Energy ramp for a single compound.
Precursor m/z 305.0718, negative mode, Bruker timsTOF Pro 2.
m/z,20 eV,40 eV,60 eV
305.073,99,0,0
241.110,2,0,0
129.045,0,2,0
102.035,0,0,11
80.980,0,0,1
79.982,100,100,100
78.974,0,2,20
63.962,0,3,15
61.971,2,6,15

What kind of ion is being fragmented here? [M-H]-. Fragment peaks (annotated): 79.982 H2NO2S-; 78.974 HNO2S-; 63.962 O2S-; 61.971 NOS-. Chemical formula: C13H14N4O3S. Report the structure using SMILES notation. NS(=O)(=O)C1CCN(C(=O)c2cnc3ccccc3n2)C1.
